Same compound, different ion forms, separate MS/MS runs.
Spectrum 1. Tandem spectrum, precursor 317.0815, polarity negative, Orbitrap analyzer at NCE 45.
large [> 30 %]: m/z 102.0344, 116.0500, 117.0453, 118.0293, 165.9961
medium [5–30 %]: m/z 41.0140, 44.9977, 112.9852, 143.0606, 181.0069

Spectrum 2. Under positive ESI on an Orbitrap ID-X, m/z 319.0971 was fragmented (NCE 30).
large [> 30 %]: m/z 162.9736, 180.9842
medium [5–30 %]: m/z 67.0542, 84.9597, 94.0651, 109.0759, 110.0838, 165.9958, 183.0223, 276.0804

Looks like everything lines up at 318.0888 from 317.0815 as [M-H]-; 318.0898 from 319.0971 as [M+H]+ neutral.
Provide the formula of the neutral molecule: C13H14N6O2S. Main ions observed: from the [M+H]+ precursor, 183.0223 C7H7N2O2S+, 165.9958 C7H4NO2S+, 67.0542 C5H7+. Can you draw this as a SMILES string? N#Cc1ccc(S(=O)(=O)NC2CCc3nnnn3CC2)cc1. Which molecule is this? 4-cyano-N-{5H,6H,7H,8H,9H-[1,2,3,4]tetrazolo[1,5-a]azepin-7-yl}benzene-1-sulfonamide.
